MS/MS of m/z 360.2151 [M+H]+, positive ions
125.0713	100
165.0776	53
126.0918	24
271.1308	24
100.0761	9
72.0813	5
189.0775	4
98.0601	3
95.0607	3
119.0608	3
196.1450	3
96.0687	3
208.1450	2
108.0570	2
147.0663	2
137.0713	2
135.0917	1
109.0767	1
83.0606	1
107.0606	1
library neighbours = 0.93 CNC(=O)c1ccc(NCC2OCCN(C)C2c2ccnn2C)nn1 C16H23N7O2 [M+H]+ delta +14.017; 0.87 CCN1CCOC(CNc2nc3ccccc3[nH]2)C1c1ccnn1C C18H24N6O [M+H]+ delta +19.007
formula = C17H25N7O2
precursor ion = C17H26N7O2+
fragments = 271.1308 C13H15N6O+; 165.0776 C7H9N4O+; 126.0918 C7H12NO+; 125.0713 C6H9N2O+; 100.0761 C5H10NO+
diagnostic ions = 100.0761 = methylene-morpholinium
name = 6-({[(2S,3S)-4-ethyl-3-(1-methyl-1H-pyrazol-5-yl)morpholin-2-yl]methyl}amino)-N-methylpyridazine-3-carboxamide
smiles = CCN1CCOC(CNc2ccc(C(=O)NC)nn2)C1c1ccnn1C
instrument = Bruker timsTOF Pro 2
collision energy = 40 eV
ccs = 187.2
